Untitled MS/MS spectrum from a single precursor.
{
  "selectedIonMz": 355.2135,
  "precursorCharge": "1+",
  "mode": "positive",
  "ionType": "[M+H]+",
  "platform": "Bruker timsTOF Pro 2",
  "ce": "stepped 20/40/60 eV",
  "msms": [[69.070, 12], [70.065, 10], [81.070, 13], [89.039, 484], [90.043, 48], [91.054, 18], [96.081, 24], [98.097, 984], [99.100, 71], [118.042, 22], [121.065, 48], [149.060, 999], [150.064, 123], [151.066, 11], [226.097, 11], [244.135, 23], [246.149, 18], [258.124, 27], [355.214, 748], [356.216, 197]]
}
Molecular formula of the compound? C20H26N4O2
Identify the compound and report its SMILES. COCc1ccc(C(=O)N(Cc2cncnc2)C2CCCNCC2)cc1
